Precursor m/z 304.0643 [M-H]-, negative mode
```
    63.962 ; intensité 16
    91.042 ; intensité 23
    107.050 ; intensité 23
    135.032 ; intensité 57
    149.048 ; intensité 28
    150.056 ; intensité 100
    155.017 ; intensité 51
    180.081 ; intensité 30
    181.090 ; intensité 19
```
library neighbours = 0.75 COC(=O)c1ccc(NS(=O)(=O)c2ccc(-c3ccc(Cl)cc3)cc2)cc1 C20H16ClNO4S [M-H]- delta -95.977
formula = C15H15NO4S
rdbe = 9
smiles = COC(=O)c1cccc(NS(=O)(=O)c2ccc(C)cc2)c1
name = MSAB
instrument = Orbitrap ID-X
collision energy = NCE 60%
